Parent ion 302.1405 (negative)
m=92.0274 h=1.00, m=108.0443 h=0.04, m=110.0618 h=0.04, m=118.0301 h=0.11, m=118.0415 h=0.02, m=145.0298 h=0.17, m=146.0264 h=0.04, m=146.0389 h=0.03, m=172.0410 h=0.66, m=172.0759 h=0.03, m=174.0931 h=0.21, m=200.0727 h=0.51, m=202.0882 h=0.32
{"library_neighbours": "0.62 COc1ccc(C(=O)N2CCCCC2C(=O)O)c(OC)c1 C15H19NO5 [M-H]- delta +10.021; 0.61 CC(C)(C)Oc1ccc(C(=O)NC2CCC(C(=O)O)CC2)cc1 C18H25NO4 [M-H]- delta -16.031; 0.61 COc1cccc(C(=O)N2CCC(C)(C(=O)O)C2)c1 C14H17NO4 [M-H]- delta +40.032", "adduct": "[M-H]-", "candidate_formulas": "C10H21N7O2S (+0.1 ppm), C8H23FN5O4P (+2.0 ppm), C17H21NO4 (+2.4 ppm), C12H22ClN5O2 (+5.2 ppm), C7H20ClF2N9 (-6.8 ppm); 23 CHNOPSFCl formulas within 10 ppm", "formula": "C17H21NO4", "fragments": "202.0882 C12H12NO2-, 200.0727 C12H10NO2-, 174.0931 C11H12NO-, 172.0410 C10H6NO2-, 92.0274 C6H4O-", "smiles": "O=C(O)C1CCCCN1C(=O)c1ccc(OCC2CC2)cc1", "instrument": "Bruker timsTOF Pro 2", "collision_energy": "60 eV", "ccs": "183.8"}
